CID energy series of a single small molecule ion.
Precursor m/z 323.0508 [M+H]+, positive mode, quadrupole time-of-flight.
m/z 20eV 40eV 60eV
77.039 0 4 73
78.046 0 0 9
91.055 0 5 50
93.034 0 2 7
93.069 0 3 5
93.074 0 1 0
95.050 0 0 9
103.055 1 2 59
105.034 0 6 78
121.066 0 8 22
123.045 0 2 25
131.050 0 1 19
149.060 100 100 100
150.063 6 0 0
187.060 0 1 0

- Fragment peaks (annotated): 149.060 C9H9O2+, 131.050 C9H7O+, 123.045 C7H7O2+, 121.066 C8H9O+, 105.034 C7H5O+, 103.055 C8H7+, 91.055 C7H7+, 77.039 C6H5+
- Provide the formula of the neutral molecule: C16H15ClO3S
- Putative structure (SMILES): c1cccc(Cl)c1CS(=O)Cc1cccc2c1OCCO2
- Molecule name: 5-{[(2-chlorophenyl)methanesulfinyl]methyl}-2,3-dihydro-1,4-benzodioxine
